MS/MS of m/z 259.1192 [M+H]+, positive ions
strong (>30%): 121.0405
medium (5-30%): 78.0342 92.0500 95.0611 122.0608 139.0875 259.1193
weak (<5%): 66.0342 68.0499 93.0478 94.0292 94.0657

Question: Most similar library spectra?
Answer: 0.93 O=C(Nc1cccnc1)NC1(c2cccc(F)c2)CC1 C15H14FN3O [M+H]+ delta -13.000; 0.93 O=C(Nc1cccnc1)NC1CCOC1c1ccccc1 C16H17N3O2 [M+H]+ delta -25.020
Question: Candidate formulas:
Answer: C13H14N4O2 (+1.0 ppm), C10H15FN4O3 (-3.5 ppm), C8H15ClN8 (+4.3 ppm), C12H18O6 (+6.1 ppm); 17 CHNOPSFCl formulas within 10 ppm
Question: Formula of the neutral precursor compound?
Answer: C13H14N4O2
Question: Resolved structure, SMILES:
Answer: COc1ncccc1CNC(=O)Nc1cccnc1
Question: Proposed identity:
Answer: 3-[(2-methoxypyridin-3-yl)methyl]-1-(pyridin-3-yl)urea
Question: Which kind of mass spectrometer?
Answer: Bruker timsTOF Pro 2
Question: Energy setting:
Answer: stepped 20/40/60 eV
Question: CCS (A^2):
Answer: 162.9
